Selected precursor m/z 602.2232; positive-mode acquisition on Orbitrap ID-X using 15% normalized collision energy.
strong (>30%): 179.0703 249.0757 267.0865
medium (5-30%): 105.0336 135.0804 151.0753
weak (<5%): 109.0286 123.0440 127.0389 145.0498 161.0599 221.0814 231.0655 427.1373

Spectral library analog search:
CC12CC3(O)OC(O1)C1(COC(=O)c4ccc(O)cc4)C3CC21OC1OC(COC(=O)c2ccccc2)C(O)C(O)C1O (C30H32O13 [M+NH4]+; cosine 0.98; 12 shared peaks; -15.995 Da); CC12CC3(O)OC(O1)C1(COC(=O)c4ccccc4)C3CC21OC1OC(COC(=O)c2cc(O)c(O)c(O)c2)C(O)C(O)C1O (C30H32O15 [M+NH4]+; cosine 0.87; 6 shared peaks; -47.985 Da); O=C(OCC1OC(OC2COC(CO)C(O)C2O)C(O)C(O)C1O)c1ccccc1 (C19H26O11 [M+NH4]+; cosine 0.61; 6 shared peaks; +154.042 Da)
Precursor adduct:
[M+NH4]+
exact_mass_neutral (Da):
584.1894
Formula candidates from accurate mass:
C30H32O12 (0.0 ppm), C35H26ClFN6 (+0.4 ppm), C26H32Cl2F2N6O3 (+2.2 ppm), C27H38ClN2O6PS (+2.9 ppm), C34H27F3N2O4 (-5.0 ppm); 370 CHNOPSFCl formulas within 5 ppm
Neutral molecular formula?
C30H32O12
Main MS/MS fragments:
267.0865 C13H15O6+; 249.0757 C13H13O5+; 179.0703 C10H11O3+
Biosynthetic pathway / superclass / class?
Terpenoids / Monoterpenoids
Substructure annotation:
ester; alcohol; glycoside; benzene ring
Write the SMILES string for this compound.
CC12CC3(O)OC(O1)C1(COC(=O)c4ccccc4)C3CC21OC1OC(COC(=O)c2ccccc2)C(O)C(O)C1O
Identified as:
Benzoylpaeoniflorin
From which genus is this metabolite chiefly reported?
Paeonia
